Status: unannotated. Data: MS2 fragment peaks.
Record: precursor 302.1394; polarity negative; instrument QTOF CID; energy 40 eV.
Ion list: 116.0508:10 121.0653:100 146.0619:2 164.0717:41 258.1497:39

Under [M-H]-, neutral M equals 302.1394 + 1.0073 = 303.1467 Da.
Within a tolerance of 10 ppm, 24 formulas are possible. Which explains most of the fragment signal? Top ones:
C17H21NO4 -1.3 ppm, 100%
C11H22N5O3P +2.1 ppm, 100%
C10H21N7O2S -3.5 ppm, 100%
C13H17N7O2 +7.6 ppm, 100%
C13H17N7O2 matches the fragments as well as C17H21NO4; still, the formula is C17H21NO4 (-1.3 ppm, RDBE 8).
Fragment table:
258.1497 C16H20NO2-, loss of carbon dioxide (CO2)
164.0717 C9H10NO2-, loss of C8H10O2
121.0653 C8H9O-, loss of C9H11NO3
116.0508 C8H6N-, loss of C9H14O4
Q: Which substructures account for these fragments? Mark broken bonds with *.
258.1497 *C12CCCC1CN(C(=O)c1ccc(COC)cc1)C2
121.0653 *c1ccc(COC)cc1
The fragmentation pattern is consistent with OC(=O)C12CCCC1CN(C(=O)c1ccc(COC)cc1)C2, formula C17H21NO4.
